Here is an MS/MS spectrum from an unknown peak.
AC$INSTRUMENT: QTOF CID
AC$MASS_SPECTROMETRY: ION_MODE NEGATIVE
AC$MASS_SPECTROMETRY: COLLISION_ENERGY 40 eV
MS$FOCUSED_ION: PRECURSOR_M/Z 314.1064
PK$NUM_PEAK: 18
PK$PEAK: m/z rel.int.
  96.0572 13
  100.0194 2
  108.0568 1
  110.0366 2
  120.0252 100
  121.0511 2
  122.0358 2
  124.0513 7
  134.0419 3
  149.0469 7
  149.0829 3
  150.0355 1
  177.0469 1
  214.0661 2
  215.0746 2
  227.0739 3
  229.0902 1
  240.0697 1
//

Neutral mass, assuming [M-H]-: 314.1064 + 1.0073 = 315.1137 Da.
43 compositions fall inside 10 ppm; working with C15H14FN5O2 (+1.7 ppm; RDBE 11).
MS2 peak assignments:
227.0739 C12H8FN4-, loss of C3H5NO2
149.0469 C6H5N4O-, loss of C9H8FNO
124.0513 C5H6N3O-, loss of C10H7FN2O
120.0252 C7H3FN-, loss of C8H10N4O2
96.0572 C4H6N3-, loss of C11H7FN2O2
Rough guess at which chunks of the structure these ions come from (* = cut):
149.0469 *c1n[nH]c(C2CN(*)CCO2)n1
120.0252 *c1cccc(F)c1C#N
96.0572 *C(*)c1nc(C)n[nH]1
The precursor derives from 2-fluoro-6-[2-(3-methyl-1H-1,2,4-triazol-5-yl)morpholine-4-carbonyl]benzonitrile (C15H14FN5O2), SMILES Cc1n[nH]c(C2CN(C(=O)c3cccc(F)c3C#N)CCO2)n1.
